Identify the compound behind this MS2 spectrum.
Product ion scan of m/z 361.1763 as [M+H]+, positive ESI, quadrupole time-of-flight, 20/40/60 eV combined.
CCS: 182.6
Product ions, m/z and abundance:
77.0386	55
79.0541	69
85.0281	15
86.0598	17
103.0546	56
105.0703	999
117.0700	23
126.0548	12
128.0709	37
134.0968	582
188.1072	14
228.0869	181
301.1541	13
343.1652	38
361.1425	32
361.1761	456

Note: [M+H]+ assumed; M = 361.1763 - 1.0073 = 360.1690 Da.
Searched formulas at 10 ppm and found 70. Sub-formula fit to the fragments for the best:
C12H24N8O3S -0.5 ppm, 99%
C19H24N2O5 +1.4 ppm, 100%
C16H25FN2O6 -1.8 ppm, 99%
C17H26F2N2O2S +2.0 ppm, 100%
C13H25N6O4P +4.3 ppm, 100%
Rather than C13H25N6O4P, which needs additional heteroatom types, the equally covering C19H24N2O5 is selected (+1.4 ppm, RDBE 9).
Candidate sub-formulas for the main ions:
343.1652 C19H23N2O4+, loss of water (H2O)
228.0869 C10H14NO5+, loss of C9H11N
134.0968 C9H12N+, loss of C10H13NO5
128.0709 C6H10NO2+, loss of C13H15NO3
105.0703 C8H9+, loss of C11H16N2O5
103.0546 C8H7+, loss of C11H18N2O5
79.0541 C6H7+, loss of C13H18N2O5
77.0386 C6H5+, loss of C13H20N2O5; phenyl
Top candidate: 2-{4-[5-oxo-1-(2-phenylethyl)pyrrolidine-3-carbonyl]morpholin-2-yl}acetic acid, C19H24N2O5, SMILES O=C(O)CC1CN(C(=O)C2CC(=O)N(CCc3ccccc3)C2)CCO1
